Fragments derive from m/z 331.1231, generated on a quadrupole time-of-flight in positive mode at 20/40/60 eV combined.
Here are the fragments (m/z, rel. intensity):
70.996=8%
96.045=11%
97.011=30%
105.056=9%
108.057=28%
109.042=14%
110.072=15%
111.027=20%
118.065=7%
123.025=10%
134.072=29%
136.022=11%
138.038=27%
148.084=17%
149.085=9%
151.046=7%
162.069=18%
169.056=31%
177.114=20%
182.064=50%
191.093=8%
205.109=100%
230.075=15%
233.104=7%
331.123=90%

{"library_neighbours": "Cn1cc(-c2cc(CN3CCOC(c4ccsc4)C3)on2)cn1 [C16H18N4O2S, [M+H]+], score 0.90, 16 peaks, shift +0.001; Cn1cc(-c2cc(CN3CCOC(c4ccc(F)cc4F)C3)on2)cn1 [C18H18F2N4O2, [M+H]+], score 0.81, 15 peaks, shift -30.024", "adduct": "[M+H]+", "formula": "C16H18N4O2S", "fragments": "205.109 C10H13N4O+; 182.064 C9H12NOS+; 134.072 C7H8N3+; 108.057 C5H6N3+; 97.011 C5H5S+", "rdbe": "10", "groups": "tertiary amine; morpholine; thiophene; pyrazole", "smiles": "Cn1cc(-c2cc(CN3CCOC(c4cccs4)C3)on2)cn1"}
